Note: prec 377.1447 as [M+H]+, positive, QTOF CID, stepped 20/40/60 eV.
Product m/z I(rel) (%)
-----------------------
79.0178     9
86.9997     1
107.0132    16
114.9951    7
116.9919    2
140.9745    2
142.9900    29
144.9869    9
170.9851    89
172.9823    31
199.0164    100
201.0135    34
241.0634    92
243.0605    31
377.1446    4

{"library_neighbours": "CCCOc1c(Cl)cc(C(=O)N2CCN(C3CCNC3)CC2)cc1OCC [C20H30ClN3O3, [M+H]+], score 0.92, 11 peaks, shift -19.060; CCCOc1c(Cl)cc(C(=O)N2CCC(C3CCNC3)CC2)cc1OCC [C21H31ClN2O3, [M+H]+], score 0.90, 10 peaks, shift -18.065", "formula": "C17H23ClF2N2O3", "smiles": "CCCOc1c(Cl)cc(C(=O)N2CCNCC2C(F)F)cc1OCC"}
